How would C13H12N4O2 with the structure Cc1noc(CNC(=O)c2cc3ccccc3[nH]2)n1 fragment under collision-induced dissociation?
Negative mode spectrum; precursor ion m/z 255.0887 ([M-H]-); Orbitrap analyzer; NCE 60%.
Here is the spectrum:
[41.998:999] (CNO-)
[116.050:440] (C8H6N-)
[141.045:85] (C9H5N2-)
[144.045:21] (C9H6NO-)
[171.056:28] (C10H7N2O-)
